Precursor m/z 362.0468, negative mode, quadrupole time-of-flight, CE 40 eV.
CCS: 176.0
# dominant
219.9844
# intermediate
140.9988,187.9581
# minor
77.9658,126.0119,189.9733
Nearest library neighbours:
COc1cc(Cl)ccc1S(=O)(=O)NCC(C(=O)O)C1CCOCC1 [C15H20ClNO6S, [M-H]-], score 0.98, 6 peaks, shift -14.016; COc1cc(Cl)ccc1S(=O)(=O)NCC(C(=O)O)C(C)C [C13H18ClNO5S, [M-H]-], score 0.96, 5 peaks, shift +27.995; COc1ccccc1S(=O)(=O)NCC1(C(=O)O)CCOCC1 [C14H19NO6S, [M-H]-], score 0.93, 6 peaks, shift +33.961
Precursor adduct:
[M-H]-
Neutral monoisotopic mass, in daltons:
363.0543
Provide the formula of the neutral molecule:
C14H18ClNO6S
Exercise: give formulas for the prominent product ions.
219.9844 C7H7ClNO3S-; 187.9581 C6H3ClNO2S-; 77.9658 NO2S-
Determine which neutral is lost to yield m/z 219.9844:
C7H10O3
Deduced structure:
COc1cc(Cl)ccc1S(=O)(=O)NCC1(C(=O)O)CCOCC1
